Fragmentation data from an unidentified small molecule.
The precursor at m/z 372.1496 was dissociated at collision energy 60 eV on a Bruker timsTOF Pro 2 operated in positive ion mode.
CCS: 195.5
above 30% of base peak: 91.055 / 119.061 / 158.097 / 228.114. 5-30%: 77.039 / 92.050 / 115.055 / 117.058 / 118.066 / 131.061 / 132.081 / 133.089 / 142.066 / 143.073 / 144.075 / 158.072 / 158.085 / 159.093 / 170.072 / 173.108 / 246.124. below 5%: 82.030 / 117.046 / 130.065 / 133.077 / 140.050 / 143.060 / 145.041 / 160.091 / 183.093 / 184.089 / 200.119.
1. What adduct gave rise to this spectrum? [M+H]+
2. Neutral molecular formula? C18H21N5O2S
3. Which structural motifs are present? amide, methoxy, benzene ring, thiazole
4. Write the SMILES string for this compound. COCc1csc(NC(=O)c2nc(C)n(-c3ccccc3C(C)C)n2)n1
